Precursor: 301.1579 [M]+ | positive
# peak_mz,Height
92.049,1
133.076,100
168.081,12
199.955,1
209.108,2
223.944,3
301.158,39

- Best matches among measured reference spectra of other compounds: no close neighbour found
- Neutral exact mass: 301.1579
- What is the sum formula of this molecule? C20H19N3
- In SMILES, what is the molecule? CC(=NN(c1ccccc1)c1ccccc1)c1ccc(N)cc1
- Instrument: Orbitrap ID-X
- Collision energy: 20% (normalized)
